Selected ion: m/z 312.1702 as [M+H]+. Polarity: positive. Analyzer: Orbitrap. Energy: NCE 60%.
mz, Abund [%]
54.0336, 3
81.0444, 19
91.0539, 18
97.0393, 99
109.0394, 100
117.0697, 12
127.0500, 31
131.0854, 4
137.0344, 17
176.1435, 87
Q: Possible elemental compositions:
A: C8H19F2N9O2 (-0.2 ppm), C10H25N5O4S (+0.6 ppm), C18H21N3O2 (-1.5 ppm), C10H23ClFN7O (-2.4 ppm), C13H24F3N3S (-4.4 ppm); 12 CHNOPSFCl formulas within 5 ppm
Q: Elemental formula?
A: C18H21N3O2
Q: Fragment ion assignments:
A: 176.1435 C12H18N+, 137.0344 C6H5N2O2+, 131.0854 C10H11+, 117.0697 C9H9+, 109.0394 C5H5N2O+, 97.0393 C4H5N2O+, 91.0539 C7H7+, 81.0444 C4H5N2+
Q: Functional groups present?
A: amide, benzene ring, piperidine
Q: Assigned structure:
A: O=C(Cn1ncccc1=O)N1CCC(Cc2ccccc2)CC1
